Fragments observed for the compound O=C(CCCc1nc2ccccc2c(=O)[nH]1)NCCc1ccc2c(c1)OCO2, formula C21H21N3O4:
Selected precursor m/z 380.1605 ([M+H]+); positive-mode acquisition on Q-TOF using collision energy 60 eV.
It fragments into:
- above 30% of base peak: 187.0871
- 5-30%: 91.0546, 119.0495, 120.0455, 144.0447, 149.0602, 161.0712, 170.0603, 173.0713
- below 5%: 92.0498, 115.0548, 132.0445, 144.0812, 145.0402, 146.0600, 169.0764
CCS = 179.4
